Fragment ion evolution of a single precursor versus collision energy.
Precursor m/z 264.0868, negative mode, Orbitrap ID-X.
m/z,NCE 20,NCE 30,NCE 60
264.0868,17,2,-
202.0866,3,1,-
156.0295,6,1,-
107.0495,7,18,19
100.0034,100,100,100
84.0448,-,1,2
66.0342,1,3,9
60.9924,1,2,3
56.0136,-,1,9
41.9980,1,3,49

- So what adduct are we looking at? [M-H]-
- Which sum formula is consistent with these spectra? C13H15NO5
- In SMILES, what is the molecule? O=C(O)C1C(O)CCN1C(=O)OCc1ccccc1
